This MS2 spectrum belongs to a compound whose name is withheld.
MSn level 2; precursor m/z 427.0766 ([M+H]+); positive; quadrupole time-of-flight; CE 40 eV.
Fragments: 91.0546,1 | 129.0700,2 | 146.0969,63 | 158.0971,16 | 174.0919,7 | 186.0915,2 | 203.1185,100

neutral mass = 426.0691
precursor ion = C20H20BrN4O2+
fragments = 203.1185 C12H15N2O+; 158.0971 C11H12N+; 146.0969 C10H12N+
formula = C20H19BrN4O2
rdbe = 13
groups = amide, tertiary amine, benzene ring, pyrrolidine, aryl bromide
smiles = NC(=O)C1(c2ccccc2)CCN(Cc2nc(-c3cccc(Br)c3)no2)C1
name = 1-{[3-(3-bromophenyl)-1,2,4-oxadiazol-5-yl]methyl}-3-phenylpyrrolidine-3-carboxamide
